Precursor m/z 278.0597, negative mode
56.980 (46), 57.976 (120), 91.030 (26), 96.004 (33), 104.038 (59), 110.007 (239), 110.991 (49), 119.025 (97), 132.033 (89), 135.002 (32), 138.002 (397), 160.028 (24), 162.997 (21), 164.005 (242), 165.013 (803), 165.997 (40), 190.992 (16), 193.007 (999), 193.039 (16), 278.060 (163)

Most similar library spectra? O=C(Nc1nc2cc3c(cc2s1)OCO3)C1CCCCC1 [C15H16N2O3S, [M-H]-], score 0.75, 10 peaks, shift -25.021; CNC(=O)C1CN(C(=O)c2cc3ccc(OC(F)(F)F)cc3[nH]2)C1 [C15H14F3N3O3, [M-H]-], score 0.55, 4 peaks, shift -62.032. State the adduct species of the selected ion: [M-H]-. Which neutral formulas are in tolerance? C9H17ClF3NOS (-0.6 ppm), C9H11F2N3O5 (+1.1 ppm), C7H13F4N3O2S (+1.8 ppm), C12H13N3O3S (-2.8 ppm), C6H12F3N3O6 (-3.0 ppm); 19 CHNOPSFCl formulas within 5 ppm. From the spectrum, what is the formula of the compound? C12H13N3O3S. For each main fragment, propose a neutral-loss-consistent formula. 193.007 C8H5N2O2S-; 165.997 C7H4NO2S-; 165.013 C7H5N2OS-; 164.005 C7H4N2OS-; 138.002 C6H4NOS-. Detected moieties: urea; benzene ring; thiazole. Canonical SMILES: c1c2c(cc3nc(NC(=O)NC(C)C)sc13)OCO2. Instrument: Orbitrap ID-X, MSn scans merged into one pseudo-MS2. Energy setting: NCE 20/30/40/60 merged.
